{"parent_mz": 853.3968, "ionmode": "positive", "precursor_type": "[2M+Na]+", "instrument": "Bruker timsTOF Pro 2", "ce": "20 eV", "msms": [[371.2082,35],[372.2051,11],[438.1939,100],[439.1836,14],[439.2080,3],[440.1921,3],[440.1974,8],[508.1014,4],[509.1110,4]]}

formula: C21H29N5O2S
precursor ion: C42H58N10NaO4S2+
